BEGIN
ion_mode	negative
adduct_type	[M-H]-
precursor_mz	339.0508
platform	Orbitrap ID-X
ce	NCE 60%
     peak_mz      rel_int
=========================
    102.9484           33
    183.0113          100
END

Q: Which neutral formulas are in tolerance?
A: C18H12O7 (-0.7 ppm), C13H9N8O2P (-1.6 ppm), C9H9ClF4N8 (+1.7 ppm), C8H18F2N2O6S2 (+1.9 ppm); 59 CHNOPSFCl formulas within 5 ppm
Q: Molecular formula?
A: C18H12O7
